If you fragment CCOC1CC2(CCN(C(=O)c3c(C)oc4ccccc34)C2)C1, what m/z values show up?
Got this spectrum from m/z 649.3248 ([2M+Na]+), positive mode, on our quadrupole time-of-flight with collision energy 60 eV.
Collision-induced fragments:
strong (>30%): 336.156
medium (5-30%): 159.041 276.138
weak (<5%): 178.007 221.141
CCS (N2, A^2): 268.3
